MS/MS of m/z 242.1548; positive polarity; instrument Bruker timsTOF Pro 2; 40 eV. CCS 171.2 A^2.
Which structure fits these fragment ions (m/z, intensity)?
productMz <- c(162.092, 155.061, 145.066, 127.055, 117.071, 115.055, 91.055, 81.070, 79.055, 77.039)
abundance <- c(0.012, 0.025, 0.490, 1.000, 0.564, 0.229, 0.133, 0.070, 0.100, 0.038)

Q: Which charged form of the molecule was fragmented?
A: [M+H-CH3OH]+
Q: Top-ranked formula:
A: C17H23NO2
Q: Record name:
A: (1S,2S)-N-[2-(1-methoxycyclobutyl)ethyl]-2-phenylcyclopropane-1-carboxamide
Q: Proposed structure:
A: COC1(CCNC(=O)C2CC2c2ccccc2)CCC1
